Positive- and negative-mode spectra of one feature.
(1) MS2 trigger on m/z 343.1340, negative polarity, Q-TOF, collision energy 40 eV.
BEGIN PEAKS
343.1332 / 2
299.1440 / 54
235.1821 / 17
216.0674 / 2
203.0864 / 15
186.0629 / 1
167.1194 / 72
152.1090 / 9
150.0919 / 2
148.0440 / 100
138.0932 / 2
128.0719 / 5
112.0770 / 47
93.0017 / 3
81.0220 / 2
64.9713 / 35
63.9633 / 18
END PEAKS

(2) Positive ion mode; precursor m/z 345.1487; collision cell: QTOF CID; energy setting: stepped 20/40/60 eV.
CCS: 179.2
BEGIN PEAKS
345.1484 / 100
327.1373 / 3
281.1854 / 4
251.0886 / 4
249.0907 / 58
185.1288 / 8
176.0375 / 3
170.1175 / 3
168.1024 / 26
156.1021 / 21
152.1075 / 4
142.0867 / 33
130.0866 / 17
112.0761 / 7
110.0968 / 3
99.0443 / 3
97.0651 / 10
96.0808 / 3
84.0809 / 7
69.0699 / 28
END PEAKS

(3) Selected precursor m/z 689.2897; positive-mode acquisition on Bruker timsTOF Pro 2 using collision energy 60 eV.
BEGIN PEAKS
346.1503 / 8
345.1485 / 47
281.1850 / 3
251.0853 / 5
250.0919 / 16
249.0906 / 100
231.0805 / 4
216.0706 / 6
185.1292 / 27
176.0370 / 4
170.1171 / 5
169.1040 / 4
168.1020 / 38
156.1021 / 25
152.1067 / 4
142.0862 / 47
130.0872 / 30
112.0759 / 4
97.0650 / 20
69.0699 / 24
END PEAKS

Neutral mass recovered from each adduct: 344.1413 from 343.1340 as [M-H]-; 344.1414 from 345.1487 as [M+H]+; 344.1412 from 689.2897 as [2M+H]+.
{"formula": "C15H24N2O5S", "fragments": "from the [2M+H]+ precursor, 249.0906 C9H17N2O4S+; 152.1067 C9H14NO+; 130.0872 C6H12NO2+; 97.0650 C6H9O+; 69.0699 C5H9+", "smiles": "C1CCC(C(=O)N2CC(S(=O)(=O)N3CCCC(C(=O)O)C3)C2)C1", "name": "(3R)-1-[(1-cyclopentanecarbonylazetidin-3-yl)sulfonyl]piperidine-3-carboxylic acid"}
